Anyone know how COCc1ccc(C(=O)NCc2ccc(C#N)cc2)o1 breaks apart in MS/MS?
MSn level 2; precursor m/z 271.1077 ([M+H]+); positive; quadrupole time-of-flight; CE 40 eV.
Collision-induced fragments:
m/z	abundance [%]
116.050	100
89.039	13
81.034	6
CCS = 170.2
